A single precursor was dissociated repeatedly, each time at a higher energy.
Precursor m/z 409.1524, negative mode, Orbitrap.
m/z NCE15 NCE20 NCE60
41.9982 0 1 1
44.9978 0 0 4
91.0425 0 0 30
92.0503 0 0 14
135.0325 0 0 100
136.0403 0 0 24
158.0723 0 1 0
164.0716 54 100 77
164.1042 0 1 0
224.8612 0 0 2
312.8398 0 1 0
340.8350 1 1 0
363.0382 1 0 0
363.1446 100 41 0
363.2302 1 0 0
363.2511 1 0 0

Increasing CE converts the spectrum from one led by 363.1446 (C20H19N4O3-) to one led by 135.0325 (C7H5NO2-).
Q: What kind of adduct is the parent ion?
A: [M+HCOO]-
Q: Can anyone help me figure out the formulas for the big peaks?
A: 363.1446 C20H19N4O3-, 164.0716 C9H10NO2-, 136.0403 C7H6NO2-, 135.0325 C7H5NO2-, 92.0503 C6H6N-, 91.0425 C6H5N-
Q: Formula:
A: C20H20N4O3
Q: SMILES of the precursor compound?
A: CCOC(=O)c1ccc(NC(=O)NCc2ccc(-n3cccn3)cc2)cc1
